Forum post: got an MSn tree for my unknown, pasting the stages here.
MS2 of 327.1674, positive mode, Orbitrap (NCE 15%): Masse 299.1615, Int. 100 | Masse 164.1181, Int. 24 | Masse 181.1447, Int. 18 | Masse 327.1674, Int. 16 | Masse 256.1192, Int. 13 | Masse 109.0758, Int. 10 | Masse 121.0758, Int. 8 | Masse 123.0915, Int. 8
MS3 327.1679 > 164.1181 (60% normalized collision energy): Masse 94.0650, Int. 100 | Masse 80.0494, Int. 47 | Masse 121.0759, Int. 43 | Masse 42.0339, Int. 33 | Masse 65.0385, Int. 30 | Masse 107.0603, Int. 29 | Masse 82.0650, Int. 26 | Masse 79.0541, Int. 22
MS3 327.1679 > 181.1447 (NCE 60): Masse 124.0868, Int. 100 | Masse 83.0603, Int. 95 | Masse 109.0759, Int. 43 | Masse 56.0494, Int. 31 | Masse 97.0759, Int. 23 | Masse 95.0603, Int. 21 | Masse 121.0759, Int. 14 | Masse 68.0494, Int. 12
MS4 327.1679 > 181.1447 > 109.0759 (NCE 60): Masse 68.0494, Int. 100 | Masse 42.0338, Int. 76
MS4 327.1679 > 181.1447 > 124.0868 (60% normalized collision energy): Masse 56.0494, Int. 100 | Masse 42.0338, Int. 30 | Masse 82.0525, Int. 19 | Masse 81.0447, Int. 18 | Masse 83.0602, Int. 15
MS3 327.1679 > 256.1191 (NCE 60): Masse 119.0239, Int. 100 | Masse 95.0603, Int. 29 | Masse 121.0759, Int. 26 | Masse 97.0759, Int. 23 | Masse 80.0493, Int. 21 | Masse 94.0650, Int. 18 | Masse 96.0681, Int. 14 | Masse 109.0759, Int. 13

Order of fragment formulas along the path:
C15H19N8O+ -(C6H5N5O)-> C9H14N3+
C15H19N8O+ -(C6H2N4O)-> C9H17N4+ -(C3H8N2)-> C6H9N2+
C15H19N8O+ -(C6H2N4O)-> C9H17N4+ -(C3H7N)-> C6H10N3+
Precursor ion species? [M+H]+. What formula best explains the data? C15H18N8O. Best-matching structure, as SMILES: CN1CC(NC(=O)c2ccn3nnnc3c2)C(c2cncn2C)C1.
